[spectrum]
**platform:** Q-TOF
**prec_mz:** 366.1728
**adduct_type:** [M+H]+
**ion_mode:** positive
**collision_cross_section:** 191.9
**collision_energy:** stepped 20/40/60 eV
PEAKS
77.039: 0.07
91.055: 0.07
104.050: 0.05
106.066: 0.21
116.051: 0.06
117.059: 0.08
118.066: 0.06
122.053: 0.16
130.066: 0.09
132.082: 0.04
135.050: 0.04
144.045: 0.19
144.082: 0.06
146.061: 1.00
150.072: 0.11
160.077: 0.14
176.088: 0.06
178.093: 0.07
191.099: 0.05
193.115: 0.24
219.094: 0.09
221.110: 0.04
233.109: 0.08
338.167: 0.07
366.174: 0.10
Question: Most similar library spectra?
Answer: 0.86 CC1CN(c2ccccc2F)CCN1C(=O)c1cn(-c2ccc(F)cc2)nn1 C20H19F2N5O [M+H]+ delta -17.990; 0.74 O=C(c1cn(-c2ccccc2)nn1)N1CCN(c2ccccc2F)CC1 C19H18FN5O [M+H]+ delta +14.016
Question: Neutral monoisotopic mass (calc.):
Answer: 365.1652
Question: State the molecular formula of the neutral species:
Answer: C20H20FN5O
Question: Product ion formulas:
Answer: 219.094 C12H12FN2O+; 193.115 C11H14FN2+; 178.093 C10H11FN2+; 150.072 C9H9FN+; 122.053 C8H7F+
Question: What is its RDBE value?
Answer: 13
Question: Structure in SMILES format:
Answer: CC1CN(c2cccc(F)c2)CCN1C(=O)c1cn(-c2ccccc2)nn1
